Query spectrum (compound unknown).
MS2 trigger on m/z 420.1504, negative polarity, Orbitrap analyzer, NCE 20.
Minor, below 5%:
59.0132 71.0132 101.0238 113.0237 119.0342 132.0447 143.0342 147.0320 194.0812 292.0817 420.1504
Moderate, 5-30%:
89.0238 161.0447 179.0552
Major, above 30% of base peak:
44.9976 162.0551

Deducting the [M+HCOO]- adduct from the precursor gives 420.1504 - 44.9982 = 375.1522 Da.
Exam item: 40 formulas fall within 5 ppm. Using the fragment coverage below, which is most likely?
C16H25NO9 -2.0 ppm, 98%
C13H25N7O2S2 +2.9 ppm, 100%
C20H25NO4S +4.7 ppm, 100%
Tied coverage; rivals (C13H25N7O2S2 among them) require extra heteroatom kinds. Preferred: C16H25NO9, -2.0 ppm, RDBE 5.
Reading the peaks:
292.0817 C14H14NO6-, loss of C3H12O5
179.0552 C6H11O6-, loss of C11H15NO5
162.0551 C9H8NO2-, loss of C8H18O9
161.0447 C6H9O5-, loss of C11H17NO6
132.0447 C8H6NO-, loss of C9H20O10
101.0238 C4H5O3-, loss of C13H21NO8
89.0238 C3H5O3-, loss of C14H21NO8
71.0132 C3H3O2-, loss of C14H23NO9
44.9976 CHO2-, loss of C16H25NO9
Here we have Simmondsin, C16H25NO9, whose SMILES is COC1CC(OC2OC(CO)C(O)C(O)C2O)C(=CC#N)C(O)C1OC.
Positional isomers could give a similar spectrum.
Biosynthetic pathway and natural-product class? Amino acids and Peptides; Amino acid glycosides; Cyanogenic glycosides
